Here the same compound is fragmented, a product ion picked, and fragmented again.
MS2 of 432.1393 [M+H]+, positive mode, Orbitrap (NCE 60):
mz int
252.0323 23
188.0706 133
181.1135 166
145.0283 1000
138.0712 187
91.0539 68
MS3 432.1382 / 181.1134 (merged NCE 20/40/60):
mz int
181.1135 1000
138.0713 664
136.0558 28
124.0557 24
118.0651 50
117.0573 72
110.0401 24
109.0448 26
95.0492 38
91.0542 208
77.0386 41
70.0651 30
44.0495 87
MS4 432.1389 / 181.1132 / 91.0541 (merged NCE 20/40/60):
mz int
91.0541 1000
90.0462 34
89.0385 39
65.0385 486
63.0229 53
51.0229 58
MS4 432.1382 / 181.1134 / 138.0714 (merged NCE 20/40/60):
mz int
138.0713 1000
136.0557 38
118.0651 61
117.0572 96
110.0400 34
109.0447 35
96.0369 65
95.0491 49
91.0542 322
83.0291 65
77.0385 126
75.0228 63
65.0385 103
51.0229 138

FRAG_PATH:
C21H23FN3O4S+, minus C11H9NO4S gives C10H14FN2+, minus C3H7FN2 gives C7H7+
C21H23FN3O4S+, minus C11H9NO4S gives C10H14FN2+, minus C2H5N gives C8H9FN+
formula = C21H22FN3O4S
smiles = Fc1ccccc1N1CCN(S(=O)(=O)CCNC(=O)c2cc3ccccc3o2)CC1
